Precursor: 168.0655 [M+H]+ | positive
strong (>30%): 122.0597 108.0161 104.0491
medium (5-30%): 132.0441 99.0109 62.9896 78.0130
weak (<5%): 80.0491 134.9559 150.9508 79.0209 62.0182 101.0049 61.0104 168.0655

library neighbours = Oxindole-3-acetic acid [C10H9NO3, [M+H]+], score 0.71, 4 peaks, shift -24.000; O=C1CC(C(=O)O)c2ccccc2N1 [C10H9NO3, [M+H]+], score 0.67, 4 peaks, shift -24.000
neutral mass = 167.0582
candidate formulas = C8H9NO3 (-0.1 ppm), C6H11F2NS (+1.2 ppm)
formula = C8H9NO3
instrument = Orbitrap ID-X
collision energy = 30% (normalized)
